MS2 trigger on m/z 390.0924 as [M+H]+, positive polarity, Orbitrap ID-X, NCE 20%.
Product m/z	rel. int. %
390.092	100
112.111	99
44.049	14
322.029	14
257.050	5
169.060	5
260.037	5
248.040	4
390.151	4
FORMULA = C16H24INO2
FRAGMENTS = 322.029 C11H17INO2+; 112.111 C7H14N+; 44.049 C2H6N+
RDBE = 5
GROUPS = secondary amine, benzene ring
SMILES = c1cc(OCCOCCNC2CCCC2)c(I)cc1C
